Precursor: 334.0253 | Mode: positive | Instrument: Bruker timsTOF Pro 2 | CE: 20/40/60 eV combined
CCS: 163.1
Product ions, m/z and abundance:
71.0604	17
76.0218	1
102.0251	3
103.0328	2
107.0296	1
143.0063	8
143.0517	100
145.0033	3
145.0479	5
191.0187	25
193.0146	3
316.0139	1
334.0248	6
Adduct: [M+H]+. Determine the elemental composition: C12H13ClFN3OS2. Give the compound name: 3-{[(2-chloro-6-fluorophenyl)methanesulfinyl]methyl}-N,N-dimethyl-1,2,4-thiadiazol-5-amine. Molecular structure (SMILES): CN(C)c1nc(CS(=O)Cc2c(F)cccc2Cl)ns1.
